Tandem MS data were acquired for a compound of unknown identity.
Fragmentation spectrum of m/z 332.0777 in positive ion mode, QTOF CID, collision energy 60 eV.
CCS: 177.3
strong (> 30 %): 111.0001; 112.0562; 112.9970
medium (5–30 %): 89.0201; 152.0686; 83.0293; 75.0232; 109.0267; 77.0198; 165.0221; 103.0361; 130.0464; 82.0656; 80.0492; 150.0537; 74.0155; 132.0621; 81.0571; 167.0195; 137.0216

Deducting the [M+H]+ adduct from the precursor gives 332.0777 - 1.0073 = 331.0704 Da.
Elemental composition C14H13ClF3N3O (+1.5 ppm, RDBE 8), picked from 73 formulas within 10 ppm.
Product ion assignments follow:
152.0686 C6H9F3N+, loss of C8H5ClN2O
112.0562 C6H7FN+, loss of C8H7ClF2N2O
111.0001 C6H4Cl+, loss of C8H10F3N3O
89.0201 C4H3F2+, loss of C10H11ClFN3O
75.0232 C6H3+, loss of C8H11ClF3N3O
Everything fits CN1CC(c2nc(-c3cccc(Cl)c3)no2)C(C(F)(F)F)C1, a C14H13ClF3N3O molecule.
